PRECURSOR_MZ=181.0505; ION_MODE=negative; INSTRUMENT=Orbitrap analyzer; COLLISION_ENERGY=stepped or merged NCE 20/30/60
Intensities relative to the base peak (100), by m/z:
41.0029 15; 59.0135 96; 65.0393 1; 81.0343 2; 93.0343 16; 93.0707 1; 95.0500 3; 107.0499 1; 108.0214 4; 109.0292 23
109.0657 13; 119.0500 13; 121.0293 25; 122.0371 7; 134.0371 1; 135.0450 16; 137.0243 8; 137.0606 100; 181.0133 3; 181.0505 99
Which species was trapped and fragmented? [M-H]-
Neutral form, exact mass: 182.0579
Suggest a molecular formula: C9H10O4
What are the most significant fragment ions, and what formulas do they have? 137.0606 C8H9O2-, 135.0450 C8H7O2-, 121.0293 C7H5O2-, 109.0657 C7H9O-, 109.0292 C6H5O2-, 93.0343 C6H5O-, 59.0135 C2H3O2-, 41.0029 C2HO-
Diagnostic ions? 59.0135 = acetate or sugar cross-ring ion
RDBE: 5
Compound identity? Dihydrocaffeic acid
Best-matching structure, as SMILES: O=C(O)CCc1ccc(O)c(O)c1
